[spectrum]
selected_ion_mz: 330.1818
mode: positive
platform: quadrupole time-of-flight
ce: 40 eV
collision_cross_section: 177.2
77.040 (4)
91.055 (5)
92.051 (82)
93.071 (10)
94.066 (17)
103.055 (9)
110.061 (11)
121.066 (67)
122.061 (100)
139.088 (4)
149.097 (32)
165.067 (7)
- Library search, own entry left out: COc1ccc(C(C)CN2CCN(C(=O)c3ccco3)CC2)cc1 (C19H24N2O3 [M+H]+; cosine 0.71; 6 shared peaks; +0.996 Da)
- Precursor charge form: [M+H]+
- Possible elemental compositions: C11H23N9OS (-0.3 ppm), C18H23N3O3 (+1.8 ppm), C13H29F2N3S2 (-7.8 ppm); 36 CHNOPSFCl formulas within 10 ppm
- Elemental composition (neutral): C18H23N3O3
- What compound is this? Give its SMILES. CCOc1cccc(C(C)NC(=O)NCc2cccnc2OC)c1
